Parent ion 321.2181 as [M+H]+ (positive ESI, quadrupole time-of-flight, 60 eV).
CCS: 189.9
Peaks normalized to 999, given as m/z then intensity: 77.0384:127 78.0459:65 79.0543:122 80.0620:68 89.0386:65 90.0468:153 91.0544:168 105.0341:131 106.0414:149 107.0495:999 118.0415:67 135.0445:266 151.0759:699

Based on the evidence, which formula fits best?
C18H28N2O3
Resolved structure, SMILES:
COc1ccc(CNCCC(=O)NC2CCCCC2)cc1OC
Molecule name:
N-cyclohexyl-3-{[(3,4-dimethoxyphenyl)methyl]amino}propanamide
